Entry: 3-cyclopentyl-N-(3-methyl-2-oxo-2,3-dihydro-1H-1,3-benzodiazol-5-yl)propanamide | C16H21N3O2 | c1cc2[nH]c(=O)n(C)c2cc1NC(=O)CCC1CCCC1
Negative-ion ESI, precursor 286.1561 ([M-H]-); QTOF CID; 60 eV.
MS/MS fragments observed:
{"mzs": [91.030, 118.041, 132.033, 146.036, 158.048, 161.060, 173.023, 188.046],
 "intensities": [5, 30, 7, 100, 5, 44, 4, 4],
 "annotation": ["", "C6H4N3-", "C7H4N2O-", "C7H4N3O-", "", "", "C8H3N3O2-", "C9H6N3O2-"]}
